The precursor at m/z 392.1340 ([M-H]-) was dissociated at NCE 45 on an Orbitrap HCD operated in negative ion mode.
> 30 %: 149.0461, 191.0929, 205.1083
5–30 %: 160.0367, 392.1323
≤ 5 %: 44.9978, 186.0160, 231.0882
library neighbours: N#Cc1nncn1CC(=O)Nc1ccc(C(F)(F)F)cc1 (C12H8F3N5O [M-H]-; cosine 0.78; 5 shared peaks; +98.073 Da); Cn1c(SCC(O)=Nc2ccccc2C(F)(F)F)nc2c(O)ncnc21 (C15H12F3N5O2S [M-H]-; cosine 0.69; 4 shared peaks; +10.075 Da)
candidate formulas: C18H18F3N5O2 (0.0 ppm), C13H24FN7O2S2 (-1.1 ppm), C21H25F2NS2 (+4.1 ppm), C12H23N7O6S (-4.5 ppm); 60 CHNOPSFCl formulas within 5 ppm
formula: C18H18F3N5O2
smiles: CC(C)(C)n1ncc2c(=O)n(CC(=O)Nc3ccccc3C(F)(F)F)cnc21
